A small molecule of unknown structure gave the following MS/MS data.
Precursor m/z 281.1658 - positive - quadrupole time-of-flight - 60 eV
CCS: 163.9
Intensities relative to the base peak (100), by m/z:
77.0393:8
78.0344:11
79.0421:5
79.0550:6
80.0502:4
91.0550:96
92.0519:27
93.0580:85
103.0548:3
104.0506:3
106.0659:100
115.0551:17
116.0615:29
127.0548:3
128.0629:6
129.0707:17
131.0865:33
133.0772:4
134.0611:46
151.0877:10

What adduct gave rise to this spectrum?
[M+H]+
Formula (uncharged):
C18H20N2O
Give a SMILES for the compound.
O=C(CCc1cccnc1)NC1CCCc2ccccc21
